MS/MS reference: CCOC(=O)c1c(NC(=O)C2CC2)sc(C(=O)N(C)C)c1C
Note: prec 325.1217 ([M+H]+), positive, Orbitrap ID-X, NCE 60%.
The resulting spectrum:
abundant (above 30% of base peak): [69.0333 [C4H5O+]	72.0442 [C3H6NO+]	184.0060]
less abundant (5-30%): [165.9955	212.0374 [C9H10NO3S+]]
low abundance (below 5%): [41.0386 [C3H5+]	140.0162	211.0535 [C9H11N2O2S+]	234.0217 [C11H8NO3S+]]
